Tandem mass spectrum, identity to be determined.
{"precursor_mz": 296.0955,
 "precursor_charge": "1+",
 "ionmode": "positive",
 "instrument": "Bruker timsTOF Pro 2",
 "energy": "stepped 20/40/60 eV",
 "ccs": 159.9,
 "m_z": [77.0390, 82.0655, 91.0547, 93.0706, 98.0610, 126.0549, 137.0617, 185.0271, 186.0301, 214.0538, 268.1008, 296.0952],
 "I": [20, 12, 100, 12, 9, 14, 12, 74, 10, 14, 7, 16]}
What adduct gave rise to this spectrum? [M+H-NH3]+. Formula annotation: C14H20N2O4S. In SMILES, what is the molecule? COc1ccc(C)cc1S(=O)(=O)N1CCC(C(N)=O)CC1. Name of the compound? 1-(2-methoxy-5-methylbenzenesulfonyl)piperidine-4-carboxamide.
